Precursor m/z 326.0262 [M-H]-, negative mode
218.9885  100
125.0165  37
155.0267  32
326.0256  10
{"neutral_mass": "327.0332", "formula": "C14H14ClNO4S", "precursor_ion": "C14H13ClNO4S-", "fragments": "218.9885 C8H8ClO3S-; 155.0267 C8H8ClO-; 125.0165 C7H6Cl-", "smiles": "COc1cc(C)c(Cl)cc1S(=O)(=O)Nc1ccccc1O", "instrument": "Bruker timsTOF Pro 2", "collision_energy": "stepped 20/40/60 eV", "ccs": "168.2"}
